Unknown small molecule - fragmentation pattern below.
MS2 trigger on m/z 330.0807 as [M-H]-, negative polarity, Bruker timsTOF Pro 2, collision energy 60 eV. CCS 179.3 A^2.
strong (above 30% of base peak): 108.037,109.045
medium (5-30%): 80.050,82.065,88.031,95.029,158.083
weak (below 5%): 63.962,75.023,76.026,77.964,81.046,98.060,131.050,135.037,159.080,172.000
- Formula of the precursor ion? C14H17FNO5S-
- Can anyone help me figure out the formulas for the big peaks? 158.083 C7H12NO3-; 109.045 C7H6F-; 108.037 C7H5F-; 95.029 C6H4F-; 88.031 C7H4-; 82.065 C5H8N-; 80.050 C5H6N-
- Peak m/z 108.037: C7H5F-
- Which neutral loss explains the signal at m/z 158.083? C7H5FO2S
- What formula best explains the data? C14H18FNO5S
- Moieties: carboxylic acid; methoxy; sulfonamide; benzene ring; pyrrolidine; aryl fluoride
- Proposed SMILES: COCC1(C(=O)O)CCCN1S(=O)(=O)Cc1cccc(F)c1
- What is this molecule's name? 1-[(3-fluorophenyl)methanesulfonyl]-2-(methoxymethyl)pyrrolidine-2-carboxylic acid
